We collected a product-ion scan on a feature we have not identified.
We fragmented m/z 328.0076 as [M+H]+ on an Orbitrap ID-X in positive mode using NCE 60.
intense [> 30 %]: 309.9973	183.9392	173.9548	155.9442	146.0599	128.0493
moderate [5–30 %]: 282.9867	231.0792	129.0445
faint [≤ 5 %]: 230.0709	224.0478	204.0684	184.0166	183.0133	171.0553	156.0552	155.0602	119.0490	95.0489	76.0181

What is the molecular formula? C15H10BrN3O. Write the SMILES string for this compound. c1(C(=O)Nc2cccc3cccnc23)cncc(Br)c1.
